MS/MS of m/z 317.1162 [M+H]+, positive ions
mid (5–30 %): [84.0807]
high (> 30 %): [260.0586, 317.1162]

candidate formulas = C16H17ClN4O (-0.5 ppm), C10H18F2N2O7 (+2.3 ppm), C13H17F5O3 (-2.7 ppm), C14H21O6P (+4.3 ppm); 30 CHNOPSFCl formulas within 5 ppm
formula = C16H17ClN4O
smiles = Cc1nc(N2CCN(C)CC2)c2oc3ccc(Cl)cc3c2n1
name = H4 Receptor antagonist 1
instrument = Orbitrap ID-X
collision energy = NCE 20
